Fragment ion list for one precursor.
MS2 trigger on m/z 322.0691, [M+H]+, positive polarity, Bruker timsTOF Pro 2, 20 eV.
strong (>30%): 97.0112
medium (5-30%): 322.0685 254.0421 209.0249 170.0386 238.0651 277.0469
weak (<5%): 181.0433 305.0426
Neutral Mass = 321.0606
Precursor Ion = C14H16N3O2S2+
Fragments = 254.0421 C10H12N3OS2+; 238.0651 C10H12N3O2S+; 209.0249 C8H7N3O2S+; 181.0433 C8H9N2OS+; 170.0386 C6H8N3OS+; 97.0112 C5H5S+
Formula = C14H15N3O2S2
Rdbe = 9
Groups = amide, thiophene, thiazole
Smiles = O=C(Cc1csc(NC(=O)C2CC2)n1)NCc1cccs1
Name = N-[4-({[(thiophen-2-yl)methyl]carbamoyl}methyl)-1,3-thiazol-2-yl]cyclopropanecarboxamide
